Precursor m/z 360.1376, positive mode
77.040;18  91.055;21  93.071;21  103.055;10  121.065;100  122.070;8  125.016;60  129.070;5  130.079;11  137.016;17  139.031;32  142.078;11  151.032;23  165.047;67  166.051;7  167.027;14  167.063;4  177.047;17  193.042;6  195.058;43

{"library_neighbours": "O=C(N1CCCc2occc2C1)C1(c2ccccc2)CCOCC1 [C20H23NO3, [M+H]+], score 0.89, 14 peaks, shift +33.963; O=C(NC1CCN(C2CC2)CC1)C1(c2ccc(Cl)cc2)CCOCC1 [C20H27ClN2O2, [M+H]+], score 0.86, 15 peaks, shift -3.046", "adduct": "[M+H]+", "formula": "C20H22ClNO3", "fragments": "195.058 C11H12ClO+, 165.047 C10H10Cl+, 139.031 C8H8Cl+, 125.016 C7H6Cl+, 121.065 C8H9O+", "name": "5-[4-(4-chlorophenyl)oxane-4-carbonyl]-4H,5H,6H,7H,8H-furo[3,2-c]azepine", "smiles": "O=C(N1CCCc2occc2C1)C1(c2ccc(Cl)cc2)CCOCC1", "instrument": "Bruker timsTOF Pro 2", "collision_energy": "40 eV"}
